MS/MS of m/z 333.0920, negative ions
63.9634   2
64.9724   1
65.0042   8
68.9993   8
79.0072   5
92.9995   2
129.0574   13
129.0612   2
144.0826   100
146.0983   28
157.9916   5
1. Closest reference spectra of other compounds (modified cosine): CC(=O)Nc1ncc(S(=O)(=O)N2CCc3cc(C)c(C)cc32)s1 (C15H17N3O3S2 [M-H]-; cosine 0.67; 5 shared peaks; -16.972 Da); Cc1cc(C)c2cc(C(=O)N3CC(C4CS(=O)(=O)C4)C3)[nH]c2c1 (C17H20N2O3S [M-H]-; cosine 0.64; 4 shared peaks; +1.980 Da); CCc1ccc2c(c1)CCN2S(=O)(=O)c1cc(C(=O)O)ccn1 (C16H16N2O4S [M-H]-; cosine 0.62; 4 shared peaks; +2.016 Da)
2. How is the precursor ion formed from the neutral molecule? [M-H]-
3. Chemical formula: C16H18N2O4S
4. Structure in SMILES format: CCc1cccc2c1N(C(=O)c1coc(S(=O)(=O)NC)c1)CC2
5. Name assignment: 4-(7-ethyl-2,3-dihydro-1H-indole-1-carbonyl)-N-methylfuran-2-sulfonamide
6. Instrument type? Bruker timsTOF Pro 2
7. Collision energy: 60 eV
8. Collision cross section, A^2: 186.3
